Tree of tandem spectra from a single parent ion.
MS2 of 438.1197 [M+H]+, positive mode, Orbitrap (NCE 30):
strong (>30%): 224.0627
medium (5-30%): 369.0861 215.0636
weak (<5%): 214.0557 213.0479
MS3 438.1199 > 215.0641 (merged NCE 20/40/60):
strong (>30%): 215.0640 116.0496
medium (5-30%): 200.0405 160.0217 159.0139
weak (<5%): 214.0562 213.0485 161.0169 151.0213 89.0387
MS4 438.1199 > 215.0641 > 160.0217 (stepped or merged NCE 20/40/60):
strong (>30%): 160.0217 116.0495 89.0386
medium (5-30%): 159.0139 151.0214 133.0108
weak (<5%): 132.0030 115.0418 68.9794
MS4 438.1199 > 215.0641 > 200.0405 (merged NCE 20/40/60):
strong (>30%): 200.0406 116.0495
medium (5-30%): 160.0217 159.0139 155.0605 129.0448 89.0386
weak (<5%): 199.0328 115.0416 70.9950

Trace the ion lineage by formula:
C22H18F2N5OS+ -(C10H7F2N3O)-> C12H11N2S+ -(C3H5N)-> C9H6NS+
C22H18F2N5OS+ -(C10H7F2N3O)-> C12H11N2S+ -(CH3)-> C11H8N2S+
Write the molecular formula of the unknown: C22H17F2N5OS
Give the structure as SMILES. CC(c1nc(-c2ccc(C#N)cc2)cs1)C(O)(Cn1cncn1)c1cc(F)ccc1F
Proper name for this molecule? Isavuconazole
